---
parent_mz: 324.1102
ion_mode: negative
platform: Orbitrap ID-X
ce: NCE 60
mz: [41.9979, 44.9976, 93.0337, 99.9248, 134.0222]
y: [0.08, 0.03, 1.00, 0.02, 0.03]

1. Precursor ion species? [M-H]-
2. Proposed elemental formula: C16H15N5O3
3. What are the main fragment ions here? 41.9979 CNO-
4. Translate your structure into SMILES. c1ccccc1OC1CN(C(=O)c2[nH]nc3c(=O)n(C)cnc23)C1
5. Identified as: 6-methyl-3-(3-phenoxyazetidine-1-carbonyl)-1H,6H,7H-pyrazolo[4,3-d]pyrimidin-7-one
